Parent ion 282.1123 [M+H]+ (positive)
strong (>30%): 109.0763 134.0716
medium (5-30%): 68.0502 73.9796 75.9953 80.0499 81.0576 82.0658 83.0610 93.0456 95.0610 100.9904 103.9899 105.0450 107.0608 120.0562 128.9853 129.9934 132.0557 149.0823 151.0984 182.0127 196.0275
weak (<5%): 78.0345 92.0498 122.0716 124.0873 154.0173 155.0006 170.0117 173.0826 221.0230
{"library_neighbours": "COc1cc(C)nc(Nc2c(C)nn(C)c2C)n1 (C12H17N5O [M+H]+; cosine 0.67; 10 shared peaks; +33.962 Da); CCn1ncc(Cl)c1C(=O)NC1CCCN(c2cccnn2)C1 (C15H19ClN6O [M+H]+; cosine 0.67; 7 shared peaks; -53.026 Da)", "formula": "C12H16ClN5O", "fragments": "128.9853 C4H2ClN2O+; 120.0562 C6H6N3+; 109.0763 C6H9N2+; 107.0608 C6H7N2+; 105.0450 C6H5N2+; 95.0610 C5H7N2+; 93.0456 C5H5N2+; 80.0499 C5H6N+", "smiles": "CCOc1nc(Nc2c(C)nn(C)c2C)ncc1Cl", "name": "5-chloro-4-ethoxy-N-(1,3,5-trimethyl-1H-pyrazol-4-yl)pyrimidin-2-amine", "instrument": "Bruker timsTOF Pro 2", "collision_energy": "60 eV"}
